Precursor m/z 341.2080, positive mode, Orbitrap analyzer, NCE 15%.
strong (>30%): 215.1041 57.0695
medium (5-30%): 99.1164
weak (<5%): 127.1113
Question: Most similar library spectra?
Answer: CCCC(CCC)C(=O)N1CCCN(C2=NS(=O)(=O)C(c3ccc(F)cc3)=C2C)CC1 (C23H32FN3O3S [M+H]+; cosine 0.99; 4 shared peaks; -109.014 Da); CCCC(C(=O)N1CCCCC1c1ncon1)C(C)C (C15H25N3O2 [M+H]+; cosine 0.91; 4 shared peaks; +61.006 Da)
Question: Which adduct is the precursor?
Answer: [M+H]+
Question: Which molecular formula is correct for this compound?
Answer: C18H24N6O
Question: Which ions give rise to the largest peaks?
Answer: 215.1041 C10H11N6+, 99.1164 C7H15+, 57.0695 C4H9+
Question: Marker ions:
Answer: 57.0695 = butyl cation
Question: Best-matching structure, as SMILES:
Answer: C(CC)C(CCC)C(=O)Nc1c(C#N)cnn1-c1nc(C)cc(C)n1
Question: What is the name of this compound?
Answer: N-[1-(4,6-dimethylpyrimidin-2-yl)-4-cyanopyrazol-5-yl]-2-propylpentanamide
